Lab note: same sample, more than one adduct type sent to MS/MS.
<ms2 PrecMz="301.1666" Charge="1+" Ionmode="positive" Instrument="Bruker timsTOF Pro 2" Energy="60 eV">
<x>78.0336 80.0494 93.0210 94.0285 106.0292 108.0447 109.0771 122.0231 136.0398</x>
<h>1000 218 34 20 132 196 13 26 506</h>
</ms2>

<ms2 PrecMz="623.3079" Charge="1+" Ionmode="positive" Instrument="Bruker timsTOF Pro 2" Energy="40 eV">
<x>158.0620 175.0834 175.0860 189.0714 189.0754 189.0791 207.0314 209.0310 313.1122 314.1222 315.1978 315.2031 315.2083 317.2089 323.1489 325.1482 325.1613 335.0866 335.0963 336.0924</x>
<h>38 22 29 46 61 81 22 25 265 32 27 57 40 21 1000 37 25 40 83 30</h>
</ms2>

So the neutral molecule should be 300.1593 from 301.1666 as [M+H]+; 300.1593 from 623.3079 as [2M+Na]+.
Neutral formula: C16H20N4O2. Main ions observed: from the [M+H]+ precursor, 136.0398 C7H6NO2+; 108.0447 C6H6NO+; 106.0292 C6H4NO+; 80.0494 C5H6N+; 78.0336 C5H4N+. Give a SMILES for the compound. COc1ncccc1C(=O)N1CCCC(c2cc(C)[nH]n2)C1.
